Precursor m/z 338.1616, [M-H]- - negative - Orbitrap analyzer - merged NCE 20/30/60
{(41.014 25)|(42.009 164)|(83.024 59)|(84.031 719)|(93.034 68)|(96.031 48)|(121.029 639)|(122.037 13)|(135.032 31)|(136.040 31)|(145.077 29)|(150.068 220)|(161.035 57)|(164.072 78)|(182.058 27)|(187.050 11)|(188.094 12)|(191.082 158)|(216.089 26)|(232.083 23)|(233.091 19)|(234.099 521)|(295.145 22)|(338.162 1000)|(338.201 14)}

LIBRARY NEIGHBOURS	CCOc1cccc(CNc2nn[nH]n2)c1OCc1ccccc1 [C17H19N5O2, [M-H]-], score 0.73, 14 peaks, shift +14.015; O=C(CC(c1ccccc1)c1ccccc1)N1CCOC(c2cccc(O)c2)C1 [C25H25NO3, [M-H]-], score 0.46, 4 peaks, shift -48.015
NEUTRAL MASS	339.1695
CANDIDATE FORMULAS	C14H26FNO7 (-1.3 ppm), C18H21N5O2 (-1.9 ppm), C10H23ClFN9O (-2.8 ppm), C11H26FN7S2 (+4.0 ppm), C12H26ClN5O4 (+4.6 ppm); 17 CHNOPSFCl formulas within 5 ppm
FORMULA	C18H21N5O2
PRECURSOR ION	C18H20N5O2-
RDBE	11
SMILES	n1[nH]nnc1NCc1cccc(OCC)c1OCc1ccc(C)cc1
